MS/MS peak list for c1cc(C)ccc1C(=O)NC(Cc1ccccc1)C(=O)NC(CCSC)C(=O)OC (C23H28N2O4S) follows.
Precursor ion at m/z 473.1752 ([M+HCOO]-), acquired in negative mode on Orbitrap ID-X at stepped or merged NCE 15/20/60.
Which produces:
427.168:100[C23H27N2O4S-] 46.995:40[CH3S-] 134.060:30 292.100:28 41.998:23[CNO-] 260.073:23 395.142:17[C22H23N2O3S-] 212.070:13
